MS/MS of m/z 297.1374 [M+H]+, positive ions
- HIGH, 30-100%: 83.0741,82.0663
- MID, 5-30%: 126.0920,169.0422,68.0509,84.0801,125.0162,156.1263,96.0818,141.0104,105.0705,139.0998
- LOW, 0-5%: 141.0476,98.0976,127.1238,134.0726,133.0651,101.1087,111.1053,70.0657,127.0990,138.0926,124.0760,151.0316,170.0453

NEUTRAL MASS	296.1292
CANDIDATE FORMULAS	C10H18F2N4O4 (+1.7 ppm), C15H21ClN2O2 (+3.3 ppm), C13H17F5N2 (-3.6 ppm), C13H17FN4O3 (+5.6 ppm), C10H19ClF2N6 (-9.0 ppm); 28 CHNOPSFCl formulas within 10 ppm
FORMULA	C15H21ClN2O2
PRECURSOR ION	C15H22ClN2O2+
FRAGMENTS	169.0422 C9H10ClO+; 126.0920 C7H12NO+; 83.0741 C5H9N+; 82.0663 C5H8N+; 68.0509 C4H6N+
DIAGNOSTIC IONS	125.0162 = chlorobenzyl
SMILES	Cc1cc(Cl)ccc1OC(C)C(=O)N1CCC(CN)C1
NAME	1-[3-(aminomethyl)pyrrolidin-1-yl]-2-(4-chloro-2-methylphenoxy)propan-1-one
INSTRUMENT	Bruker timsTOF Pro 2
COLLISION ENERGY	40 eV
